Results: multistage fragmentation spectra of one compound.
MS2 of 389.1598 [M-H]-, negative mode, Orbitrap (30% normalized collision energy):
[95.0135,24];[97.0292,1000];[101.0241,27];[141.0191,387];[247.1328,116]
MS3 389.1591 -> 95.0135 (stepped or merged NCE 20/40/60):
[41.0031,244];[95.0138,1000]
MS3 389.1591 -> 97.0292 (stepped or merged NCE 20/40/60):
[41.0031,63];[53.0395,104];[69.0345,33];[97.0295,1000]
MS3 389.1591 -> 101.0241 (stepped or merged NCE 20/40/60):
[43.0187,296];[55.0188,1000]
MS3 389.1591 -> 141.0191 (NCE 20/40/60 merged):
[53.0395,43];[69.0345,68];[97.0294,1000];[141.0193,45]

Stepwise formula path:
C21H25O7- -(C16H22O5)-> C5H3O2-
C21H25O7- -(C16H20O5)-> C5H5O2-
C21H25O7- -(C17H20O4)-> C4H5O3-
C21H25O7- -(C15H20O3)-> C6H5O4-
Formula: C21H26O7
Class: Organoheterocyclic compounds / Naphthofurans
Smiles: CC1(C)CCCC2(C)C1C(OC(=O)C=CC=CC(=O)O)C=C1COC(=O)C12O
Main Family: Trichocomaceae
